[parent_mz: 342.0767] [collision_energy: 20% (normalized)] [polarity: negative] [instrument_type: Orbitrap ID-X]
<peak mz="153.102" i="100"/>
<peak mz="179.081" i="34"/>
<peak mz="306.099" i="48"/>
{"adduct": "[M+Cl]-", "candidate_formulas": "C8H14F5N5O2 (+1.7 ppm), C13H14FN5O3 (-2.5 ppm), C15H18ClN3O2 (-4.7 ppm); 19 CHNOPSFCl formulas within 5 ppm", "formula": "C15H18ClN3O2", "fragments": "306.099 C15H17ClN3O2-; 179.081 C9H11N2O2-; 153.102 C8H13N2O-", "neutral_losses": "ClH (hydrogen chloride) to 306.099", "class": "N-phenylureas", "smiles": "O=C(NNC(=O)C1C2CCCCC21)Nc1ccc(Cl)cc1"}
